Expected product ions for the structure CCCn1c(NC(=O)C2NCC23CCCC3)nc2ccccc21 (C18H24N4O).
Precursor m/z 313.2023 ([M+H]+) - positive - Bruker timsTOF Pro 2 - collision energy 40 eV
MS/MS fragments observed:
# Mass;int
268.181;59
226.134;28
225.127;19
188.119;100
176.119;9
146.072;77
134.071;10
119.061;10
